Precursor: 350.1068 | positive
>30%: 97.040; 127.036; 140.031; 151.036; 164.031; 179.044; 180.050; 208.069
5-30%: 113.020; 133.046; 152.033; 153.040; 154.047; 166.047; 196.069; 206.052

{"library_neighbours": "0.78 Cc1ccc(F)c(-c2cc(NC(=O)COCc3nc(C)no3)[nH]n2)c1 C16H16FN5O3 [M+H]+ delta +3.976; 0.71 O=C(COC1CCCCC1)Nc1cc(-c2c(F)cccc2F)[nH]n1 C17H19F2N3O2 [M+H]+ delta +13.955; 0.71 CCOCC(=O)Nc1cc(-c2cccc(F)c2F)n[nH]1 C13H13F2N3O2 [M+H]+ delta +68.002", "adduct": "[M+H]+", "candidate_formulas": "C13H18F2N3O4P (-2.2 ppm), C15H13F2N5O3 (+2.5 ppm), C17H19NO5S (+3.2 ppm), C10H11F4N9O (-7.9 ppm), C11H24ClNO7S (+9.5 ppm); 81 CHNOPSFCl formulas within 10 ppm", "formula": "C15H13F2N5O3", "precursor_ion": "C15H14F2N5O3+", "fragments": "208.069 C10H8F2N3+, 206.052 C10H6F2N3+, 196.069 C9H8F2N3+, 164.031 C9H4F2N+, 113.020 C6H3F2+", "groups": "amide, benzene ring, pyrazole, aryl fluoride", "smiles": "Cc1noc(COCC(=O)Nc2cc(-c3cccc(F)c3F)n[nH]2)n1", "name": "N-[3-(2,3-difluorophenyl)-1H-pyrazol-5-yl]-2-[(3-methyl-1,2,4-oxadiazol-5-yl)methoxy]acetamide", "instrument": "Bruker timsTOF Pro 2", "collision_energy": "60 eV", "ccs": "178.6"}
